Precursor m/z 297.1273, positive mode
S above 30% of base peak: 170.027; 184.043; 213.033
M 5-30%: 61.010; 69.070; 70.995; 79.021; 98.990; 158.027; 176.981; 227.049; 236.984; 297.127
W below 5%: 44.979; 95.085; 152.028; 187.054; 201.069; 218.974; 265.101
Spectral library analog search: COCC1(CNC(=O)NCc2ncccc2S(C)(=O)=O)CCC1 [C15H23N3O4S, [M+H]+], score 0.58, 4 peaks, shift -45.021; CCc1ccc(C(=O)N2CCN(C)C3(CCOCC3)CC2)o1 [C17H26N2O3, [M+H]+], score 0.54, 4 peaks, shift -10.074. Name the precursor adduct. [M+H]+. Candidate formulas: C12H14F2N6O (+1.0 ppm), C14H20N2O3S (+1.9 ppm), C9H15F3N6O2 (-2.8 ppm), C13H22ClFO4 (+3.2 ppm), C15H13FN6 (+4.9 ppm); 18 CHNOPSFCl formulas within 5 ppm. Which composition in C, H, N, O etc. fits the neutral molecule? C14H20N2O3S. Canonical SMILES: COC(=O)c1nc(CCNC(=O)C(C)C2CC2)sc1C. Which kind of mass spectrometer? Orbitrap ID-X. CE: stepped or merged NCE 20/30/60.
